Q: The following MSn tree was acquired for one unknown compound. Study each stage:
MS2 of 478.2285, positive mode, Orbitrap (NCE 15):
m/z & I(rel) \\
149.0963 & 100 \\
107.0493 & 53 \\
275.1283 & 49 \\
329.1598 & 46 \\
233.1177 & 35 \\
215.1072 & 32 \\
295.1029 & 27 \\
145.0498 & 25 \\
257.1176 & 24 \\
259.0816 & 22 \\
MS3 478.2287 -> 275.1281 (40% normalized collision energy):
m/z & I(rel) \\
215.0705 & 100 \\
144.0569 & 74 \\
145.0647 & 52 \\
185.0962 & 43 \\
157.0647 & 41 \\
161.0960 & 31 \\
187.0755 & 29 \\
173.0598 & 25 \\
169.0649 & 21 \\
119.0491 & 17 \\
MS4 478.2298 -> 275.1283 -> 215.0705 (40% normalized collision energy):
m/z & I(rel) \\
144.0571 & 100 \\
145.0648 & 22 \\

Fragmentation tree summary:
C21H36NO11+ -(C5H17NO7)-> C16H19O4+ -(C3H8O)-> C13H11O3+
1. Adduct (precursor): [M+NH4]+
2. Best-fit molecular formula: C21H32O11
3. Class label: Lipids and lipid-like molecules > Fatty Acyls > Fatty acyl glycosides
4. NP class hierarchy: Shikimates and Phenylpropanoids / Phenylethanoids (C6-C2) / Phenylethanoids
5. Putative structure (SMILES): CC(CCc1ccc(O)cc1)OC1OC(COC2OC(CO)C(O)C2O)C(O)C(O)C1O
6. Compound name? 6''-Arabinosylrhododendrin
